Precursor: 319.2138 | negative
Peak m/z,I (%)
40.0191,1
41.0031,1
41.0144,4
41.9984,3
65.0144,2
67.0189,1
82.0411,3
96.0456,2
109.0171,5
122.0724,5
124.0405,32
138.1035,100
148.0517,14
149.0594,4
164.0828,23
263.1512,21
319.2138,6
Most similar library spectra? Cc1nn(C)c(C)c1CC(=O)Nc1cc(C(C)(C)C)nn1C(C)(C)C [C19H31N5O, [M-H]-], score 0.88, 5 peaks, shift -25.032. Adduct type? [M-H]-. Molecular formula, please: C17H28N4O2. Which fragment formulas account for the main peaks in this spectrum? 263.1512 C13H19N4O2-; 164.0828 C8H10N3O-; 138.1035 C7H12N3-; 124.0405 C6H6NO2-; 109.0171 C5H3NO2-; 41.9984 CNO-. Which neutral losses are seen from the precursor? C4H8 (butene) to 263.1512. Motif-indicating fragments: 41.9984 = cyanate. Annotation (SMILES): CN1CC(C(=O)Nc2cc(C(C)(C)C)nn2C(C)(C)C)CC1=O. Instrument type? Orbitrap ID-X, MSn scans merged into one pseudo-MS2. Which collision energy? NCE 20/40/45/60 merged.
